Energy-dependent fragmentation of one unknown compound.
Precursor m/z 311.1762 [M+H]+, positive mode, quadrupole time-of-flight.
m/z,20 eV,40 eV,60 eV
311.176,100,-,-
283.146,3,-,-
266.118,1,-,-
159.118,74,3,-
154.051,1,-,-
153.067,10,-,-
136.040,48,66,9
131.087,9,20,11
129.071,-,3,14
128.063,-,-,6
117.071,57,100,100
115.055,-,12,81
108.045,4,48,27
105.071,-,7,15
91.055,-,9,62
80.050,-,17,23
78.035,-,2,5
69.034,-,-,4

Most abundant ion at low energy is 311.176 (C19H23N2O2+); at high energy it is 117.071 (C9H9+).
{"fragments": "159.118 C12H15+, 153.067 C7H9N2O2+, 136.040 C7H6NO2+, 131.087 C10H11+, 129.071 C10H9+, 117.071 C9H9+, 115.055 C9H7+, 108.045 C6H6NO+", "formula": "C19H22N2O2", "name": "5-cyclopropyl-N-({6,7,8,9-tetrahydro-5H-benzo[7]annulen-7-yl}methyl)-1,3-oxazole-4-carboxamide", "smiles": "O=C(NCC1CCc2ccccc2CC1)c1ncoc1C1CC1"}
